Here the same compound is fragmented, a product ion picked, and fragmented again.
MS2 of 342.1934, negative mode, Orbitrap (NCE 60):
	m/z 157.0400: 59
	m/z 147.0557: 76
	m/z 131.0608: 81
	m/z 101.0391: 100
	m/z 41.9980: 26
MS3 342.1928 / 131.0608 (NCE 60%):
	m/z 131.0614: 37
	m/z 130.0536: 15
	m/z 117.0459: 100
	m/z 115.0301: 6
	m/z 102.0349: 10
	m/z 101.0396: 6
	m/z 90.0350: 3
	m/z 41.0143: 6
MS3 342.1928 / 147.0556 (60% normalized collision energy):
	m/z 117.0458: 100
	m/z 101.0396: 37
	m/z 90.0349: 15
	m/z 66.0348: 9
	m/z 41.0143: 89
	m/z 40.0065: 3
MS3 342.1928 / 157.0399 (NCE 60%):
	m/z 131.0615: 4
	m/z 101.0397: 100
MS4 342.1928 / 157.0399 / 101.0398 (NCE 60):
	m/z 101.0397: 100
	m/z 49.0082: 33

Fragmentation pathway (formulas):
C18H24N5O2-, minus C10H17N3O2 gives C8H7N2-
C18H24N5O2-, minus C10H17N3O gives C8H7N2O-
C18H24N5O2-, minus C9H19N3O gives C9H5N2O-, minus CN2O gives C8H5-
ADDUCT: [M-H]-
FORMULA: C18H25N5O2
SMILES: CN(C)C(=O)N1CCN(C(=O)Cc2[nH]nc3ccccc23)C(C)(C)C1
